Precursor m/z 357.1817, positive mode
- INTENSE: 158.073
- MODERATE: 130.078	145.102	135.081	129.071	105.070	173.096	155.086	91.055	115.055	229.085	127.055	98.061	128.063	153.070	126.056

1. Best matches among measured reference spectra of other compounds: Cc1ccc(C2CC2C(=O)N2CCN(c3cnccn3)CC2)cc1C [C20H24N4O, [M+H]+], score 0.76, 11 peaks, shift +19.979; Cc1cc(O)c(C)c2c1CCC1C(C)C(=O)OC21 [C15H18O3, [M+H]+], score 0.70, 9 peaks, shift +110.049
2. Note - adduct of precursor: [M+H]+
3. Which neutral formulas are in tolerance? C11H26FN6O4P (+2.0 ppm), C20H24N2O4 (+2.3 ppm), C15H24F4N2O3 (+5.9 ppm), C16H30ClFO5 (-6.1 ppm), C11H23F3N8S (+7.2 ppm); 58 CHNOPSFCl formulas within 10 ppm
4. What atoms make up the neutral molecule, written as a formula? C20H24N2O4
5. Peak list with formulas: 173.096 C12H13O+; 158.073 C11H10O+; 155.086 C12H11+; 145.102 C11H13+; 135.081 C9H11O+; 115.055 C9H7+; 105.070 C8H9+; 91.055 C7H7+
6. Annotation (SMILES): Cc1ccc(OCc2ccc(C(=O)N3CCOC4CNCC43)o2)c(C)c1
7. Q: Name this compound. (4aR,7aS)-4-{5-[(2,4-dimethylphenoxy)methyl]furan-2-carbonyl}-octahydropyrrolo[3,4-b][1,4]oxazine
8. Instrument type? Bruker timsTOF Pro 2
9. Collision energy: 60 eV
10. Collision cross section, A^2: 181.2
